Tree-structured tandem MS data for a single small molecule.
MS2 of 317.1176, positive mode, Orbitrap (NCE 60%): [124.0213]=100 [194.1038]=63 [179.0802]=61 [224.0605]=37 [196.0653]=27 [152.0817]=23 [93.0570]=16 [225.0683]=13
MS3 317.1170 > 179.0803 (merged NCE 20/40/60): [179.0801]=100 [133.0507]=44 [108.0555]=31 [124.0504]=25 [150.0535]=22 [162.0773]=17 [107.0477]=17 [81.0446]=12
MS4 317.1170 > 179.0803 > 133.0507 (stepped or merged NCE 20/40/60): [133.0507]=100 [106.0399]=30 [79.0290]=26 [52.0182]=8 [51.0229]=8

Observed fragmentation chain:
C14H17N6OS+ -(C7H8NS)-> C7H9N5O+ -(CH4NO)-> C6H5N4+
Question: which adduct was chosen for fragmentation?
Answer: [M+H]+
Question: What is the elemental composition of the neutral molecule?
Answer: C14H16N6OS
Question: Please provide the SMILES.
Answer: COc1nn(C)cc1-c1nnc(SCc2ccccn2)n1C
